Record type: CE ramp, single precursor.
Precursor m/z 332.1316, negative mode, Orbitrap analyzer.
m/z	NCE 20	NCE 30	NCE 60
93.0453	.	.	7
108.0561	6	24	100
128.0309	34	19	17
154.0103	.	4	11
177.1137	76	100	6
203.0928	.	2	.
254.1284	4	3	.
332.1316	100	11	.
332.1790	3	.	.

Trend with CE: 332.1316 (C16H16F2N5O-) dominant early, 108.0561 (C5H6N3-) dominant late.
ADDUCT: [M-H]-
FRAGMENTS: 177.1137 C9H13N4-; 128.0309 C6H4F2N-; 108.0561 C5H6N3-
FORMULA: C16H17F2N5O
SMILES: Cc1ccc(N2CCN(C(=O)Nc3cc(F)cc(F)c3)CC2)nn1
